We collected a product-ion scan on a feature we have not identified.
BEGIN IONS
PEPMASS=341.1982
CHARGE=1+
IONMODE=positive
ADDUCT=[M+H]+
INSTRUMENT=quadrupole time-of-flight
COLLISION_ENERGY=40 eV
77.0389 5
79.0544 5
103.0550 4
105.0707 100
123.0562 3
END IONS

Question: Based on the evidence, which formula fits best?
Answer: C19H24N4O2
Question: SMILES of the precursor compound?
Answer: Cc1ccc(Cn2nc(C)c(C(=O)N3CCNC(=O)CC3)c2C)cc1
Question: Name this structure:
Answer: 1-{3,5-dimethyl-1-[(4-methylphenyl)methyl]-1H-pyrazole-4-carbonyl}-1,4-diazepan-5-one
